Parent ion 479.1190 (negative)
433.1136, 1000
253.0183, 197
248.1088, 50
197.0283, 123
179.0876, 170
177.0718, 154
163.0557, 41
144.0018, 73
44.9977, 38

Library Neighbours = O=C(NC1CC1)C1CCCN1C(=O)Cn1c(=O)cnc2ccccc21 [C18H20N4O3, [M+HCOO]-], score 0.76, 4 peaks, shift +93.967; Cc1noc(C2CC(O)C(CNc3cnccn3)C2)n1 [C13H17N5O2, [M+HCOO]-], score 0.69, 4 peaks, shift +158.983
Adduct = [M+HCOO]-
Formula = C22H21ClF2N2O3
Fragments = 433.1136 C22H20ClF2N2O3-, 253.0183 C11H7ClFN2O2-, 248.1088 C14H15FNO2-, 197.0283 C9H7ClFN2-, 179.0876 C11H12FO-, 177.0718 C11H10FO-, 144.0018 C6H4ClFN-
Groups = amide; lactam; benzene ring; aryl fluoride; aryl chloride
Smiles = C1COCCC1(C(=O)NC1CCN(c2ccc(Cl)c(F)c2)C1=O)c1ccc(F)cc1
Name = N-[1-(4-chloro-3-fluorophenyl)-2-oxopyrrolidin-3-yl]-4-(4-fluorophenyl)oxane-4-carboxamide
Instrument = Orbitrap ID-X, MSn scans merged into one pseudo-MS2
Collision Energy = NCE 15/20/40/60 merged
